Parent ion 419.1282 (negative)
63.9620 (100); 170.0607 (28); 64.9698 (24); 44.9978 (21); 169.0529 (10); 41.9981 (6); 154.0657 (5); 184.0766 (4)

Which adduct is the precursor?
[M+HCOO]-
Q: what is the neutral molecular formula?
C19H22N2O4S
Formula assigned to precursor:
C20H23N2O6S-
Key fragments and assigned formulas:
170.0607 C11H8NO-, 154.0657 C11H8N-, 64.9698 HO2S-, 63.9620 O2S-, 41.9981 CNO-
Diagnostic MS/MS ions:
41.9981 = cyanate
Equivalents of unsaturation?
10
Which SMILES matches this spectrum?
COc1ccc(-c2cncc(C(=O)NCC3CCS(=O)(=O)CC3)c2)cc1
Instrument:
Orbitrap ID-X
CE:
60% (normalized)
